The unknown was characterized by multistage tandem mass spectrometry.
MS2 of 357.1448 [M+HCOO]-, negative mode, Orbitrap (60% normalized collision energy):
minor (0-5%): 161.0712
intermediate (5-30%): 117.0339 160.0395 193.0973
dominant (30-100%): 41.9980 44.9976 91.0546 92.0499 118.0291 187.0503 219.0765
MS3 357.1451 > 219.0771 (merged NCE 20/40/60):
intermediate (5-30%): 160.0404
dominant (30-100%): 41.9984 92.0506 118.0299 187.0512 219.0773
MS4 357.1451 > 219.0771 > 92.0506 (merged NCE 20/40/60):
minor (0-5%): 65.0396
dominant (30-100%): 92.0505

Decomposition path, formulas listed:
C19H21N2O5- -(C8H10O2)-> C11H11N2O3- -(C5H5NO3)-> C6H6N-
- Top-ranked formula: C18H20N2O3
- SMILES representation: COCCNC(=O)c1cccc(NC(=O)Cc2ccccc2)c1
